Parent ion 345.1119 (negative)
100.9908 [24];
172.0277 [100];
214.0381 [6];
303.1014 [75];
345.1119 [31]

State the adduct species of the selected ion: [M-H]-. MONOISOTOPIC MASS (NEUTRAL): 346.1197. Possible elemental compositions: C9H23ClN6O4S (+0.5 ppm), C17H19ClN4O2 (-1.4 ppm), C16H23ClO6 (+2.5 ppm), C14H25ClF2O3S (+3.1 ppm); 44 CHNOPSFCl formulas within 5 ppm. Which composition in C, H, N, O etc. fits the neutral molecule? C17H19ClN4O2. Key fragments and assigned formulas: 303.1014 C15H16ClN4O-, 172.0277 C6H7ClN3O-, 100.9908 C3H2ClN2-. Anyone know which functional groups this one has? amide; benzene ring; pyrazole; aryl chloride. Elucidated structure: CC(=O)N1CCC(NC(=O)CCn2cc(Cl)cn2)c2ccccc21. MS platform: Orbitrap ID-X. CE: NCE 20.
